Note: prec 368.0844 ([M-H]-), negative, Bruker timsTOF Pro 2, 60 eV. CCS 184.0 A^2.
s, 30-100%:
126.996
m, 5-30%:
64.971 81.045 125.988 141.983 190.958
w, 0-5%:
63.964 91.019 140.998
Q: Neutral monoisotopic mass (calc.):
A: 369.0914
Q: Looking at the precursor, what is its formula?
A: C16H19ClN3O3S-
Q: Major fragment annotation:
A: 190.958 C6H4ClO3S-, 126.996 C6H4ClO-, 81.045 C4H5N2-, 64.971 HO2S-
Q: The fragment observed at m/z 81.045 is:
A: C4H5N2-
Q: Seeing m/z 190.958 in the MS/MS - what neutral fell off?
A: C10H15N3
Q: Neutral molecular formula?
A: C16H20ClN3O3S
Q: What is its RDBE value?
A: 8
Q: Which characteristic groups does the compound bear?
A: sulfonamide, benzene ring, imidazole, aryl chloride
Q: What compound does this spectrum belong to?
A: 5-chloro-2-(2-cyclopropylethoxy)-N-[(1-methyl-1H-imidazol-5-yl)methyl]benzene-1-sulfonamide
Q: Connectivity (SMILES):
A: Cn1cncc1CNS(=O)(=O)c1cc(Cl)ccc1OCCC1CC1
